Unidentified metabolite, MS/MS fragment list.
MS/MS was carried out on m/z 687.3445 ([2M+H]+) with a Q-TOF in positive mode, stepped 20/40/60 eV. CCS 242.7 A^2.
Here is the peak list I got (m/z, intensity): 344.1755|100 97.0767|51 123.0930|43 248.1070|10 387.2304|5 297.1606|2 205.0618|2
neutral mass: 343.1678
fragments: 123.0930 C7H11N2+; 97.0767 C5H9N2+
formula: C14H25N5O3S
rdbe: 5
groups: sulfonamide, urea, piperidine, pyrazole
smiles: Cc1c(C(C)NC(=O)NC2CCN(S(C)(=O)=O)CC2)cnn1C
